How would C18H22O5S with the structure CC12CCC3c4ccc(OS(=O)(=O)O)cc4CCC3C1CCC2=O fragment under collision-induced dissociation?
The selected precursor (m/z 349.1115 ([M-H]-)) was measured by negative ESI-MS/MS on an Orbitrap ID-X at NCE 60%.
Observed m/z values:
30-100%: 269.154 [C18H21O2-] | 5-30%: 79.957 [O3S-]	145.066 [C10H9O-] | 0-5%: 80.965 [HO3S-]
